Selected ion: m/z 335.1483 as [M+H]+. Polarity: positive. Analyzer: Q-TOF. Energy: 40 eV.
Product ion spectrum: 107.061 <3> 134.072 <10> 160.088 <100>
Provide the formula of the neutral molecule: C17H17F3N4
Fragment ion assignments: 160.088 C9H10N3+; 134.072 C7H8N3+
Output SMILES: Cc1cc(C)n2cc(CNc3cccc(CC(F)(F)F)c3)nc2n1
